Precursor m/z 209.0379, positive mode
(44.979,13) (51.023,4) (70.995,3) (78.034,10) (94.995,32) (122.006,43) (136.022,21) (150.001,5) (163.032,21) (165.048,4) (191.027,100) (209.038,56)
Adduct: [M+H]+
Formula: C9H8N2O2S
Smiles: Cc1nc(-c2c[nH]c(C(=O)O)c2)cs1
Instrument: Orbitrap ID-X, MSn scans merged into one pseudo-MS2
Collision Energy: stepped or merged NCE 15/20/30/40/60
